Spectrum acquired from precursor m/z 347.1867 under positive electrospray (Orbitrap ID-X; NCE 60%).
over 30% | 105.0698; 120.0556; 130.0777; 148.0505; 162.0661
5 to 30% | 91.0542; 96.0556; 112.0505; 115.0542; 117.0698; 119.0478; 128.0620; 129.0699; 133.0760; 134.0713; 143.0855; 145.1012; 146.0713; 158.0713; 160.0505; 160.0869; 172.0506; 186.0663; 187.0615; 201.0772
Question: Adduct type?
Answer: [M+H]+
Question: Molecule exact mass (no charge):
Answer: 346.1794
Question: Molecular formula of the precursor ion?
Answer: C21H23N4O+
Question: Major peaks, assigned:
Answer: 201.0772 C10H9N4O+, 148.0505 C7H6N3O+, 130.0777 C10H10+, 120.0556 C6H6N3+, 119.0478 C6H5N3+, 117.0698 C9H9+, 105.0698 C8H9+, 91.0542 C7H7+
Question: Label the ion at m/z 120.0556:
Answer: C6H6N3+
Question: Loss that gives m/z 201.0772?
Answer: C11H14
Question: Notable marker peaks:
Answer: 91.0542 = benzyl/tropylium
Question: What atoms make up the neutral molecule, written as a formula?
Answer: C21H22N4O
Question: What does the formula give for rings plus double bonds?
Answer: 13
Question: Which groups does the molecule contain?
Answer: amide; benzene ring; imidazole; pyrimidine
Question: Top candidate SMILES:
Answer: Cc1ccccc1C1CC(N(C(=O)c2cnc3nccn3c2)C2CC2)C1
